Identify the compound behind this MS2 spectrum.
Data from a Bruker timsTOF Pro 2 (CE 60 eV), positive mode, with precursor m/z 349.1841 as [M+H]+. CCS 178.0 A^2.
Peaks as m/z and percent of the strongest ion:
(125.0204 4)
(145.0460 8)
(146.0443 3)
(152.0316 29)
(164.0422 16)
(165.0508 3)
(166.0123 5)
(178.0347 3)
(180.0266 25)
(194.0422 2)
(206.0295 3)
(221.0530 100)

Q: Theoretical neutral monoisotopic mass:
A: 348.1762
Q: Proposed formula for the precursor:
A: C18H23F2N4O+
Q: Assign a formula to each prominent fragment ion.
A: 221.0530 C11H7F2N2O+
Q: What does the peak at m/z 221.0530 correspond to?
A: C11H7F2N2O+
Q: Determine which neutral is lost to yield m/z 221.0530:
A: C7H16N2
Q: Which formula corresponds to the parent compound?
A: C18H22F2N4O
Q: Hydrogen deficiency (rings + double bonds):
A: 9
Q: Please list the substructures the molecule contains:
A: amide; tertiary amine; benzene ring; piperidine; pyrazole; aryl fluoride
Q: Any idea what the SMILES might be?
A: c1cc(-c2nn(C)cc2C(=O)N2CCC(N(C)C)CC2)c(F)cc1F
